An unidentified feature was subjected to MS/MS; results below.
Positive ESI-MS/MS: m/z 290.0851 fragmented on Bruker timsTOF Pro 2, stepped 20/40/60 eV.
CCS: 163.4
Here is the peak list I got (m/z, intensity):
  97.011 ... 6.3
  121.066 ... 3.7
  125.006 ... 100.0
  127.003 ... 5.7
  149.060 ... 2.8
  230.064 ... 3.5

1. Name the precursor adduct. [M+H]+
2. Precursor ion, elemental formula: C15H16NO3S+
3. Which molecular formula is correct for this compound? C15H15NO3S
4. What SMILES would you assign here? c1(C)ccc(C(=O)NC(C(=O)OC)c2ccccc2)s1
